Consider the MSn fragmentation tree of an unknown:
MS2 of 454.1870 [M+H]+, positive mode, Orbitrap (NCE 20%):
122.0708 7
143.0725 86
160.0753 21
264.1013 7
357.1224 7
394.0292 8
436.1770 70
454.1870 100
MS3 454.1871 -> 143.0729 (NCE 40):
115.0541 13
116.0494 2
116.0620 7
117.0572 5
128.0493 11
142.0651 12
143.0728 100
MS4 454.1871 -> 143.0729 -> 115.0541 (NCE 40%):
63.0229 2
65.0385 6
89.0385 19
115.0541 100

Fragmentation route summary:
C26H24N5O3+ -(C16H15N4O3)-> C10H9N+ -(CH2N)-> C9H7+
Question: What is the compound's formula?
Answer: C26H23N5O3
Question: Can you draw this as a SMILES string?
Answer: COc1ccc(NC(=O)c2cc(C)nc3cc(C)nn23)cc1OCc1ccc2ccccc2n1
